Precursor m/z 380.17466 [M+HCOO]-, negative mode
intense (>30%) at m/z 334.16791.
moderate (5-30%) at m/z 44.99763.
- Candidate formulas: C18H26ClN3O (+0.1 ppm), C8H24ClF2N9O (+1.2 ppm), C16H22FN5O2 (+2.1 ppm), C11H23ClFN9 (+4.7 ppm), C10H24F3N5O4 (-4.7 ppm); 15 CHNOPSFCl formulas within 5 ppm
- Identify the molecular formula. C18H26ClN3O
- MS2 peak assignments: 334.16791 C18H25ClN3O-
- Losses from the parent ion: CH2O2 (formic acid from the adduct) to 334.16791
- Calculate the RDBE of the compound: 7
- Superclass/class: Quinolines and derivatives / Aminoquinolines and derivatives
- Please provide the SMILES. C(C)(CCCN(CC)CCO)Nc1ccnc2cc(Cl)ccc12
- Name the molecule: Hydroxychloroquine
- Instrument: Orbitrap ID-X
- Collision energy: NCE 15
